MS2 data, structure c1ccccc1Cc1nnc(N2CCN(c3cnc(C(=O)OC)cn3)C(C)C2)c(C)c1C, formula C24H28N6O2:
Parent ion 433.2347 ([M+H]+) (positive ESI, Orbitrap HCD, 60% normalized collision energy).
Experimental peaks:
major, > 30 %: 280.181,254.165,240.149,91.054
moderate, 5–30 %: 239.129,238.134,226.134,224.118,180.077,148.086,93.044,84.080
